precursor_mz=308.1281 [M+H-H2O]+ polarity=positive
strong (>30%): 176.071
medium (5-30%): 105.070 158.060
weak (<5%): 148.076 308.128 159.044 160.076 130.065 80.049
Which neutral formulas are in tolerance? C19H19NO4 (-0.1 ppm), C11H20F5NO4 (+0.4 ppm), C12H19N7O2S (-2.2 ppm), C20H20FNS (+4.1 ppm); 23 CHNOPSFCl formulas within 5 ppm
Predicted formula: C19H19NO4
Proposed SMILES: Cc1cccc(CC(=O)NCC(O)c2ccc(-c3ccco3)o2)c1
MS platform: Orbitrap ID-X
Collision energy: NCE 20%
